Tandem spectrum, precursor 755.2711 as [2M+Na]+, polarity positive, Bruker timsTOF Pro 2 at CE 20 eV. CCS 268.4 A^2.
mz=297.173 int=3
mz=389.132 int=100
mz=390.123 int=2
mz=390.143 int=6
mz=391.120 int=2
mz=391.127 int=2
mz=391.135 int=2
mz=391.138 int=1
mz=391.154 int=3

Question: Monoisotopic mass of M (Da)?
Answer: 366.1413
Question: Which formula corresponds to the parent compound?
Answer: C18H23FN2O3S
